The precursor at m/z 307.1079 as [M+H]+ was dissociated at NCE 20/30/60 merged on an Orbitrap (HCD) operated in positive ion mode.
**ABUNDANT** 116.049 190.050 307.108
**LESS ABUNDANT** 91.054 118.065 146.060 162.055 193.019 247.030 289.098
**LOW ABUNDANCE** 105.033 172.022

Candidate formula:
C18H14N2O3
Please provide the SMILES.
CC(=O)c1cccc(NC(=O)c2ncc(-c3ccccc3)o2)c1
